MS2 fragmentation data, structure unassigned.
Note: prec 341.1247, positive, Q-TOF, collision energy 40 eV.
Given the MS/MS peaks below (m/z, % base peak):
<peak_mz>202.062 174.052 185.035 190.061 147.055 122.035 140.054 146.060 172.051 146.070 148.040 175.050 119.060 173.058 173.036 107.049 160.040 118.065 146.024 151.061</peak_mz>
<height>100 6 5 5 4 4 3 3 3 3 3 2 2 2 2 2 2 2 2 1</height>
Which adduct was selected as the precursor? [M+H]+. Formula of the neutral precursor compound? C17H16N4O4. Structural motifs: amide, benzene ring, furan, pyrazole. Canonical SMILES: NC(=O)Cn1ccc(NC(=O)c2occc2COc2ccccc2)n1. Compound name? N-[1-(carbamoylmethyl)-1H-pyrazol-3-yl]-3-(phenoxymethyl)furan-2-carboxamide.
